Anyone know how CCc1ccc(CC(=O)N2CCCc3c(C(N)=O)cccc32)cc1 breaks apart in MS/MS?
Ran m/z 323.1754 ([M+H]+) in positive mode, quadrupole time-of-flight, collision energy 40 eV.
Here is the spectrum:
77.039|22 C6H5+, 91.055|149 C7H7+, 103.055|20 C8H7+, 104.063|30 C8H8+, 106.066|918 C7H8N+, 117.071|60 C9H9+, 119.086|1000 C9H11+, 132.082|82 C9H10N+, 134.097|877 C9H12N+, 149.072|88 C8H9N2O+, 160.077|105 C10H10NO+, 177.103|90 C10H13N2O+, 280.170|32 C19H22NO+, 323.175|27 C20H23N2O2+
CCS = 182.8
